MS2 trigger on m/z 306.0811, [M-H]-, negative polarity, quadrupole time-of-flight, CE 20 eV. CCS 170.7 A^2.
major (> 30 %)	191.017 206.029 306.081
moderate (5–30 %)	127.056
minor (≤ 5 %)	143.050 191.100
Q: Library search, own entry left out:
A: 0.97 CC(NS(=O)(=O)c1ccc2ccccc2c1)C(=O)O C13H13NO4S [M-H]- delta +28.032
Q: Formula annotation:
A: C15H17NO4S
Q: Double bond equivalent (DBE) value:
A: 8
Q: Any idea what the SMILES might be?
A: OC(=O)C(NS(=O)(=O)c1ccc2ccccc2c1)C(C)C
